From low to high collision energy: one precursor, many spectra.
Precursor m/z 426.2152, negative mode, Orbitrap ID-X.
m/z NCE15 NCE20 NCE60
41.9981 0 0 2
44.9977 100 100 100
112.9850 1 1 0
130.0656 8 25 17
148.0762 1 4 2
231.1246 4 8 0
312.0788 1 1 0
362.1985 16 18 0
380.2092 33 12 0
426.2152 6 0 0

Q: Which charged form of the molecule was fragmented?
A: [M+HCOO]-
Q: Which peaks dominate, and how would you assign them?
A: 380.2092 C21H26N5O2-, 362.1985 C21H24N5O-, 130.0656 C9H8N-
Q: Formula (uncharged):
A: C21H27N5O2
Q: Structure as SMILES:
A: C1CN(c2ccc(CNC(=O)NC3c4ccccc4CC3O)cn2)CCN1C
